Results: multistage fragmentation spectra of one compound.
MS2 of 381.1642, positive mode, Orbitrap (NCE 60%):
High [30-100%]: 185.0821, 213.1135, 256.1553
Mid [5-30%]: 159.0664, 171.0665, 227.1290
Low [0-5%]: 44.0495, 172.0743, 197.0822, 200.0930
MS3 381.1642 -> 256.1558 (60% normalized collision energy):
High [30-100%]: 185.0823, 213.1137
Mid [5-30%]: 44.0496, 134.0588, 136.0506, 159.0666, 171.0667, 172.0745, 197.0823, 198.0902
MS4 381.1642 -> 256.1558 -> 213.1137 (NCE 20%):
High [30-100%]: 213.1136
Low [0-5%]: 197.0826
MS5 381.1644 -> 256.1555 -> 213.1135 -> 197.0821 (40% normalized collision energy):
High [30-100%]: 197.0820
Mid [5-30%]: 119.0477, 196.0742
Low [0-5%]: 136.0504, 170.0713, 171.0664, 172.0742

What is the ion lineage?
C17H20F3N6O+ -(C3H2F3NO)-> C14H18N5+ -(C2H5N)-> C12H13N4+ -(CH4)-> C11H9N4+
Adduct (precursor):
[M+H]+
Empirical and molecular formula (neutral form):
C17H19F3N6O
Any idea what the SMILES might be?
CCC1CN(C(=O)NCC(F)(F)F)CC1c1cnc2cnc3[nH]ccc3n12
Proposed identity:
Upadacitinib
